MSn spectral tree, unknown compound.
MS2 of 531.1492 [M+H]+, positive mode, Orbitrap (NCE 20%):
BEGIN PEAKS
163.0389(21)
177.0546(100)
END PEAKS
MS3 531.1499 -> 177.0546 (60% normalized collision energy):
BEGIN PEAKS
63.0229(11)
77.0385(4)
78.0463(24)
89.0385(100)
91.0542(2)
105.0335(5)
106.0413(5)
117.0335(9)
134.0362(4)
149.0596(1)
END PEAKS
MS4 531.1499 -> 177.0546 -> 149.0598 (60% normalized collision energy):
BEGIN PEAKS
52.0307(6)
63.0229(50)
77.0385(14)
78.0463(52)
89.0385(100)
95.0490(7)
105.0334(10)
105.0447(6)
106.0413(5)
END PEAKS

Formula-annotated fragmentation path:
C26H27O12+ -(C16H18O9)-> C10H9O3+ -(CO)-> C9H9O2+
formula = C26H26O12
smiles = COc1ccc(C=CC(=O)OC2C(O)CC(O)(C(=O)O)CC2OC(=O)C=Cc2ccc(O)c(O)c2)cc1O
